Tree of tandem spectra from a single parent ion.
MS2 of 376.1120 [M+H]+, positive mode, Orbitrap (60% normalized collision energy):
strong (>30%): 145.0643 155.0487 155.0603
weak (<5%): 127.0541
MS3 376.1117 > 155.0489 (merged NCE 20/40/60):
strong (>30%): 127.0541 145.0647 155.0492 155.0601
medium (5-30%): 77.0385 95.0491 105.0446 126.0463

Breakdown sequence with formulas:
C21H18N3O2S+ -(C10H11N3OS)-> C11H7O+
Formula	C21H17N3O2S
Smiles	O=C(NCCNC(=O)c1cccc2ccccc12)c1nc2ccccc2s1
